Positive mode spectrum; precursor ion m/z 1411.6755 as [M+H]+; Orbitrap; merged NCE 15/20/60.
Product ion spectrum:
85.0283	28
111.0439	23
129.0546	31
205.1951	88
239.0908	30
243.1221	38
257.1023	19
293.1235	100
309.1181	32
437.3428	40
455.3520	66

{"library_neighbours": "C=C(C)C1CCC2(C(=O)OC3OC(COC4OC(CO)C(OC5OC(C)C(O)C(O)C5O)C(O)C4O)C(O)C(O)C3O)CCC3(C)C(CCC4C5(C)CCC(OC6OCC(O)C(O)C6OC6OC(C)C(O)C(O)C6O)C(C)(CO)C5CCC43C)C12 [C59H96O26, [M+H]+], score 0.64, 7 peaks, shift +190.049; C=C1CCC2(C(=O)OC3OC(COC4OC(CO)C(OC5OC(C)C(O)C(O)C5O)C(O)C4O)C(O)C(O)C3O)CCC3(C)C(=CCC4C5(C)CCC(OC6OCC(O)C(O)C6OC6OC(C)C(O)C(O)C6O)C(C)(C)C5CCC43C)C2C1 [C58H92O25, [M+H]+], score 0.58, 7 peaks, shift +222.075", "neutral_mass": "1410.6667", "formula": "C66H106O32", "fragments": "309.1181 C12H21O9+, 293.1235 C12H21O8+, 257.1023 C12H17O6+, 129.0546 C6H9O3+, 111.0439 C6H7O2+, 85.0283 C4H5O2+", "groups": "carboxylic acid; ester; alcohol; glycoside", "smiles": "CC1OC(OC2C(C)OC(OC3C(OC(=O)C45CCC(C)(C)CC4C4=CCC6C7(C)CCC(OC8OC(C(=O)O)C(O)C(O)C8OC8OC(CO)C(O)C(OC9OC(C)C(O)C(O)C9O)C8O)C(C)(CO)C7CCC6(C)C4(C)CC5)OC(CO)C(O)C3O)C(O)C2O)C(O)C(O)C1O"}
